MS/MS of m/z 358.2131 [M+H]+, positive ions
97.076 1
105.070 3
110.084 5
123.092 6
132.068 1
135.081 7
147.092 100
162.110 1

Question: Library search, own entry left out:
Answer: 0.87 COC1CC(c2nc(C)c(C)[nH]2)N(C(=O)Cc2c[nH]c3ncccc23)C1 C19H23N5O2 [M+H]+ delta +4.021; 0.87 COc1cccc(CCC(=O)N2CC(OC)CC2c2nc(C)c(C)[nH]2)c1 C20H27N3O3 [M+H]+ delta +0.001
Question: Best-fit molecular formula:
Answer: C20H27N3O3
Question: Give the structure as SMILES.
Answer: COC1CC(c2nc(C)c(C)[nH]2)N(C(=O)COc2cc(C)ccc2C)C1
Question: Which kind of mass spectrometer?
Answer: Bruker timsTOF Pro 2
Question: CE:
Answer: 40 eV
Question: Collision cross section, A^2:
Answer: 186.8
